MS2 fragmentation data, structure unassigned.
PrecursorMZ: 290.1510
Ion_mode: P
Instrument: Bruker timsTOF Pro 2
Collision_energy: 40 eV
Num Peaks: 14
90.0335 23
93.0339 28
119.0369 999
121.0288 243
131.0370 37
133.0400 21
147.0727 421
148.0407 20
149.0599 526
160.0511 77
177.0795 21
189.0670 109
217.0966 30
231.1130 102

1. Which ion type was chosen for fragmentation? [M+H]+
2. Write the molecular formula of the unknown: C15H19N3O3
3. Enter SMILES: o1nc(NC(=O)CC(C)C)c(-c2ccc(OCC)cc2)n1
